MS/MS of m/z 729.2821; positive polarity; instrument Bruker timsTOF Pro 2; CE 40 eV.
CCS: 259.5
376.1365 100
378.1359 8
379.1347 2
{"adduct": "[2M+Na]+", "formula": "C18H24FNO3S", "rdbe": "7"}
